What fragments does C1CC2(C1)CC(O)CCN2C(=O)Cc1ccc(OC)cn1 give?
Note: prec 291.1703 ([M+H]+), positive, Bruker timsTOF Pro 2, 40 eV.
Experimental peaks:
150.0557/100[C8H8NO2+] 79.0552/43[C6H7+] 107.0861/24[C8H11+] 91.0550/18[C7H7+] 77.0398/13[C6H5+] 95.0864/10[C7H11+] 124.1130/9[C8H14N+] 105.0705/9[C8H9+] 96.0819/9[C6H10N+] 122.0972/7[C8H12N+] 121.0648/7[C8H9O+] 81.0703/7[C6H9+]
